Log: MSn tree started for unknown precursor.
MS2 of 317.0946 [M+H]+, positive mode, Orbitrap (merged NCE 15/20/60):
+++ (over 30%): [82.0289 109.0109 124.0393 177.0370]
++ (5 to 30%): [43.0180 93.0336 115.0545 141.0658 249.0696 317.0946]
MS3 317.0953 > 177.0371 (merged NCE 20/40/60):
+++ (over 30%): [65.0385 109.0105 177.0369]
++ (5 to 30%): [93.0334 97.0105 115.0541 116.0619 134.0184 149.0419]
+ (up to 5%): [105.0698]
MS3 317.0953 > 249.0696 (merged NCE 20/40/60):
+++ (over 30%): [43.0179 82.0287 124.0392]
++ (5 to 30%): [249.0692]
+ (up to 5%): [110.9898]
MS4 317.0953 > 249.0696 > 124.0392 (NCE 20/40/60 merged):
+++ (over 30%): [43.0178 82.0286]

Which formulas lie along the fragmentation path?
C16H17N2O3S+ -(C6H8N2O2)-> C10H9OS+
C16H17N2O3S+ -(C4H4O)-> C12H13N2O2S+ -(C6H7NS)-> C6H6NO2+
1. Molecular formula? C16H16N2O3S
2. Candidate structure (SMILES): Cc1noc(C)c1C(=O)NCC(c1ccco1)c1cccs1
